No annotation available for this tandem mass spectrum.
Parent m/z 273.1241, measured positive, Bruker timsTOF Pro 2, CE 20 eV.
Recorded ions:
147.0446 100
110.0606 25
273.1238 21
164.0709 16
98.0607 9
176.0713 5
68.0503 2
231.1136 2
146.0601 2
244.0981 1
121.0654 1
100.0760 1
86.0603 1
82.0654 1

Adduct [M+H]+ -> M = 273.1241 - 1.0073 = 272.1168 Da
27 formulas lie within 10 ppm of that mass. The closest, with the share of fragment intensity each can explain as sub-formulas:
C8H22ClN4O2P -0.2 ppm, 76%
C15H16N2O3 +2.7 ppm, 99%
C10H17ClN6O +5.8 ppm, 97%
C9H17N6O2P +6.5 ppm, 98%
C8H13FN8O2 +8.4 ppm, 98%
Record: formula C15H16N2O3; mass accuracy +2.7 ppm; RDBE 9; chosen by fragment support.
Formulas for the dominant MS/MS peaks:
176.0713 C10H10NO2+, loss of C5H7NO
164.0709 C9H10NO2+, loss of C6H7NO
147.0446 C9H7O2+, loss of C6H10N2O
110.0606 C6H8NO+, loss of C9H9NO2
98.0607 C5H8NO+, loss of C10H9NO2
Verdict: Cc1noc(C)c1CNC(=O)c1ccc2c(c1)CCO2 (formula C15H16N2O3).
